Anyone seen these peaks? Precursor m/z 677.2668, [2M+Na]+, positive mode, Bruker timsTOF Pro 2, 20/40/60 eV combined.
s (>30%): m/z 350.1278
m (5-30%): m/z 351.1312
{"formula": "C18H18FN3O2", "fragments": "350.1278 C18H18FN3NaO2+", "rdbe": "11"}
